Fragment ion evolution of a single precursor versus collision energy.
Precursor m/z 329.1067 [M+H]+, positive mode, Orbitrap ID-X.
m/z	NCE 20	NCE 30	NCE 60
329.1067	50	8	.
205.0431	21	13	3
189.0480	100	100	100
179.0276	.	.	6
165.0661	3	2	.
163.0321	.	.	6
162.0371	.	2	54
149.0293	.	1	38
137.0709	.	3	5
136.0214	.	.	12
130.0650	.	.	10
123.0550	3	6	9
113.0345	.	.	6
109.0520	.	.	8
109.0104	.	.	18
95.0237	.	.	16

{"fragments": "205.0431 C10H9N2OS+; 189.0480 C10H9N2S+; 162.0371 C9H8NS+; 136.0214 C7H6NS+; 95.0237 C4H3N2O+", "formula": "C16H16N4O2S", "smiles": "CCn1nccc1C(=O)OC1CN(c2nc3ccccc3s2)C1"}
